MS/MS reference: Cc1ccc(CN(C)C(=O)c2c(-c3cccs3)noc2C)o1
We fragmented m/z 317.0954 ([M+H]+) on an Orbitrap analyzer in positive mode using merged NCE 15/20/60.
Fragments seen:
(95.049, 999)(C6H7O+) (150.001, 98)(C7H4NOS+) (192.011, 95)(C9H6NO2S+) (235.054, 81)(C11H11N2O2S+) (43.018, 80)(C2H3O+) (223.054, 72)(C10H11N2O2S+) (122.006, 62)(C6H4NS+) (67.054, 43)(C5H7+)
